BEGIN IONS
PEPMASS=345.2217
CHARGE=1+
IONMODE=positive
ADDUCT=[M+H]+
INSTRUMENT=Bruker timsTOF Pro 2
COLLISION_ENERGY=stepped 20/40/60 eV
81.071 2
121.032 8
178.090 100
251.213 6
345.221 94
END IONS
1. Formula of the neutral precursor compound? C17H32N2O3S
2. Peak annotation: 251.213 C15H27N2O+; 178.090 C7H16NO2S+; 121.032 C4H9O2S+
3. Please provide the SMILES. CCN(CC(=O)NC(C)C1CC2CCC1C2)C(C)CS(C)(=O)=O
4. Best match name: N-(1-{bicyclo[2.2.1]heptan-2-yl}ethyl)-2-[ethyl(1-methanesulfonylpropan-2-yl)amino]acetamide
